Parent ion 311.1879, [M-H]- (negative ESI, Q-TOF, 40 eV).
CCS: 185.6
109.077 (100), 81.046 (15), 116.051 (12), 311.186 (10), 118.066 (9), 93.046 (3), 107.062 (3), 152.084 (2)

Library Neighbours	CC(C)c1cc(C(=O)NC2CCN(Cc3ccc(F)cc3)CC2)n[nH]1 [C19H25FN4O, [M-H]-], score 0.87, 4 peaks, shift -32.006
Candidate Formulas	C18H24N4O (+0.5 ppm), C18H32S2 (+2.0 ppm), C10H28N6O3S (+2.6 ppm), C16H29N2O2P (-4.8 ppm), C10H25FN6O4 (+9.8 ppm); 21 CHNOPSFCl formulas within 10 ppm
Formula	C18H24N4O
Fragments	116.051 C8H6N-, 109.077 C6H9N2-, 81.046 C4H5N2-
Smiles	CC(C)c1cc(C(=O)NCCCN2CCc3ccccc32)n[nH]1
Name	N-[3-(2,3-dihydro-1H-indol-1-yl)propyl]-5-(propan-2-yl)-1H-pyrazole-3-carboxamide
